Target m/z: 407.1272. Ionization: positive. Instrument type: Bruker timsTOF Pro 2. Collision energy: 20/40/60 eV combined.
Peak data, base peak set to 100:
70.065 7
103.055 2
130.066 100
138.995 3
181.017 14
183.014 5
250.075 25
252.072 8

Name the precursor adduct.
[M+H]+
What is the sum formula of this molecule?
C22H19ClN4O2
Proposed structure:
O=C(Cc1c[nH]c2ccccc12)N(Cc1nnc(-c2ccccc2Cl)o1)C1CC1
